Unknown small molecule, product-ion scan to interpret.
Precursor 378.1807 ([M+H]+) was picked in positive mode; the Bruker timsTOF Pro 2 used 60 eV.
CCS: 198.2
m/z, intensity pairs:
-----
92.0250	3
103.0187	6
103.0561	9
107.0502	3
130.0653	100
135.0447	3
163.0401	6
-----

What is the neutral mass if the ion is [M+H]+? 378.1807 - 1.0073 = 377.1734 Da.
Elemental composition C22H23N3O3 (-1.4 ppm, RDBE 13), picked from 73 formulas within 10 ppm.
Which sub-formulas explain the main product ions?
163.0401 C9H7O3+, loss of C13H17N3
130.0653 C9H8N+, loss of C13H16N2O3
103.0187 C7H3O+, loss of C15H21N3O2
Matched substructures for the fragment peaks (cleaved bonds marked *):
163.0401 *C(=O)c1ccc(C(=O)OC)cc1
130.0653 *Cc1cc2ccccc2[nH]1
Thus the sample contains methyl 4-{4-[(1H-indol-2-yl)methyl]piperazine-1-carbonyl}benzoate (C22H23N3O3), drawn as COC(=O)c1ccc(C(=O)N2CCN(Cc3cc4ccccc4[nH]3)CC2)cc1.
